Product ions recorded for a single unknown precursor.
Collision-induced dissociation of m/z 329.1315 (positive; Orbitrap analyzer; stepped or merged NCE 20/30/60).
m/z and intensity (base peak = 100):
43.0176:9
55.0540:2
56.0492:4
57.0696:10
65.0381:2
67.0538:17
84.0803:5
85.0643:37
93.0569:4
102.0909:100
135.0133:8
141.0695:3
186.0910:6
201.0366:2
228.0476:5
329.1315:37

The [M+H]+ assignment implies a neutral mass of 329.1315 - 1.0073 = 328.1242 Da.
With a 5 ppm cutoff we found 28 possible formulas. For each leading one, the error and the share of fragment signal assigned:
C8H18F2N8O2S +0.2 ppm, 100%
C18H20N2O2S -1.0 ppm, 100%
C9H22FN6O2PS -1.3 ppm, 100%
C10H22ClFN6OS -1.9 ppm, 100%
C11H17FN8OS +3.7 ppm, 100%
Fragment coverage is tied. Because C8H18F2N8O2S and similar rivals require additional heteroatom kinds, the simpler C18H20N2O2S is chosen (-1.0 ppm; RDBE 10).
Key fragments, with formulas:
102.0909 C5H12NO+, loss of C13H9NOS
85.0643 C5H9O+, loss of C13H12N2OS
67.0538 C5H7+, loss of C13H14N2O2S
57.0696 C4H9+, loss of C14H12N2O2S; butyl cation
43.0176 C2H3O+, loss of C16H18N2OS
The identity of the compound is S=C(NCC1CCCO1)Nc1ccc(Oc2ccccc2)cc1, formula C18H20N2O2S.
